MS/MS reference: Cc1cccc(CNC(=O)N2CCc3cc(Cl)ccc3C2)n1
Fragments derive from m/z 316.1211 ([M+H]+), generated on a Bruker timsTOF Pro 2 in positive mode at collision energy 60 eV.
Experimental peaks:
77.0393=0.35 C6H5+
79.0550=0.36
106.0655=1.00 C7H8N+
115.0546=0.15 C9H7+
116.0624=0.14 C9H8+
140.0498=0.09 C10H6N+
141.0578=0.13 C10H7N+
176.0270=0.16 C10H7ClN+
CCS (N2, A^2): 177.7
